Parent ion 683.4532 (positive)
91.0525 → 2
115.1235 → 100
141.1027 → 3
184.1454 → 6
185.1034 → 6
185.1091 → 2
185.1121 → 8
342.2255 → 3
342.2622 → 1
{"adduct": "[2M+H]+", "neutral_mass": "341.2216", "formula": "C19H27N5O", "fragments": "342.2255 C19H28N5O+, 184.1454 C9H18N3O+, 115.1235 C6H15N2+", "smiles": "CCN1CCN(C(=O)NC(C)c2cnn(Cc3ccccc3)c2)CC1", "instrument": "Bruker timsTOF Pro 2", "collision_energy": "40 eV", "ccs": "260.7"}
